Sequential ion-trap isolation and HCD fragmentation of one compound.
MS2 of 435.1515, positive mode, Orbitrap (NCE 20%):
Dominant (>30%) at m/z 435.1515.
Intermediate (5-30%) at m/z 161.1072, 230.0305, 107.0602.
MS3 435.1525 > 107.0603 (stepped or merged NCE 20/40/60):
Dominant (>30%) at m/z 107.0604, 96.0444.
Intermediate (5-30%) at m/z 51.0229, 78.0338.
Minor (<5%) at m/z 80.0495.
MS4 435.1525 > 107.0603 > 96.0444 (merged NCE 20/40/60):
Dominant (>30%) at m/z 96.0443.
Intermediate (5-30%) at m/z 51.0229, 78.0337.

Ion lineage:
C20H27N4O3S2+ -(C14H20N2O3S2)-> C6H7N2+
Which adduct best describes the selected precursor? [M+H]+
Best-fit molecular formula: C20H26N4O3S2
Molecular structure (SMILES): O=C(NC1CCN(c2ccccn2)CC1)C1CCCCN1S(=O)(=O)c1cccs1
